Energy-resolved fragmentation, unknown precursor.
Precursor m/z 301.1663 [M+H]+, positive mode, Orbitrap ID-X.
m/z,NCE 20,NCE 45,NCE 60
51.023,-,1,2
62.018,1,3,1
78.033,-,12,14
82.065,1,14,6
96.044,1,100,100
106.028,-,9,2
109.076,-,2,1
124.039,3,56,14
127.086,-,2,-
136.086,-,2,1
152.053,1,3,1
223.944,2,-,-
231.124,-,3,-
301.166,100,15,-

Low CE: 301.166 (C16H21N4O2+) most intense. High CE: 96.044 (C5H6NO+) most intense.
Fragments	96.044 C5H6NO+, 82.065 C5H8N+, 78.033 C5H4N+
Formula	C16H20N4O2
Smiles	CC(C)c1nnc(C2CCN(C(=O)c3ccccn3)CC2)o1
